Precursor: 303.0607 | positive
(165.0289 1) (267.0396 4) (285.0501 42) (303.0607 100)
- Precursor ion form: [M+H]+
- Formulas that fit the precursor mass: C9H11ClN6O4 (+1.3 ppm), C14H10N2O6 (-1.5 ppm), C7H16ClN4O5P (-4.2 ppm), C13H13F2O4P (+4.9 ppm); 30 CHNOPSFCl formulas within 5 ppm
- Based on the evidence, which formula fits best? C14H10N2O6
- Assign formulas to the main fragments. 285.0501 C14H9N2O5+; 267.0396 C14H7N2O4+
- What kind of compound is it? Organoheterocyclic compounds / Azobenzenes
- What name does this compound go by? Olsalazine
- Structure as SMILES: O=C(O)c1cc(N=Nc2ccc(O)c(C(=O)O)c2)ccc1O
- Instrument: Orbitrap ID-X
- Which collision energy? NCE 20%
